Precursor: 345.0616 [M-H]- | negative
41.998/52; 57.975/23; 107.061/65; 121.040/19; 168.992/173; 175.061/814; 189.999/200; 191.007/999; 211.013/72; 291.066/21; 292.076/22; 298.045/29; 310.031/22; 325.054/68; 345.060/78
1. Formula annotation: C16H12F2N4OS
2. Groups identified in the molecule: amide; benzene ring; thiazole; pyrimidine; aryl fluoride
3. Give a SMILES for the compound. Cc1ncnc(C(=O)Nc2nc(-c3ccc(F)cc3F)cs2)c1C
4. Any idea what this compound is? N-[4-(2,4-Difluorophenyl)-1,3-thiazol-2-yl]-5,6-dimethylpyrimidine-4-carboxamide
5. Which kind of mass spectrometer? Orbitrap ID-X
6. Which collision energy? 45% (normalized)
